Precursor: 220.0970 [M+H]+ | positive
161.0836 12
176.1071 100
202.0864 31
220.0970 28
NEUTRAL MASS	219.0895
CANDIDATE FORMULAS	C12H13NO3 (+0.8 ppm), C10H15F2NS (+1.8 ppm), C7H14ClN5O (+4.7 ppm); 4 CHNOPSFCl formulas within 5 ppm
FORMULA	C12H13NO3
FRAGMENTS	202.0864 C12H12NO2+, 176.1071 C11H14NO+, 161.0836 C10H11NO+
SMILES	COc1ccc2c(c1)c(C(=O)O)c(C)n2C
INSTRUMENT	Orbitrap ID-X
COLLISION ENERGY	NCE 20%
